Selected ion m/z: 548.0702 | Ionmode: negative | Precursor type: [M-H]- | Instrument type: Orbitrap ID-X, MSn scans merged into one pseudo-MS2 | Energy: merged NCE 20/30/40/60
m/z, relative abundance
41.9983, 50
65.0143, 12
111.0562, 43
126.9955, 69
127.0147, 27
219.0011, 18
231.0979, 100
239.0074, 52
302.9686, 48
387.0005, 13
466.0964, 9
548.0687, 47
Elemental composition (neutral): C21H22ClF2N3O8S
Major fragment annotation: 126.9955 C6H4ClO-; 111.0562 C5H7N2O-; 41.9983 CNO-
Fingerprint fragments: 41.9983 = cyanate
Write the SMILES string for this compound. COCCOC(=O)N1CCN(S(=O)(=O)c2cc(F)c(Oc3ccc(Cl)cc3)c(F)c2)C(C(=O)NO)C1
